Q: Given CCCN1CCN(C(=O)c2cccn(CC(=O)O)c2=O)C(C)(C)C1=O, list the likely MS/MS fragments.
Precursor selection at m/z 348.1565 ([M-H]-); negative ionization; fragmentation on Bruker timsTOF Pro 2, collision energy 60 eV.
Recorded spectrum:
**BIG PEAKS** 106.0293 [C6H4NO-]; 78.0341 [C5H4N-]; 108.0573; 108.0447 [C6H6NO-]; 134.0243 [C7H4NO2-]
**MID-SIZE PEAKS** 107.0116; 105.0469 [C6H5N2-]; 107.0602
Ion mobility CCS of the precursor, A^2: 204.7
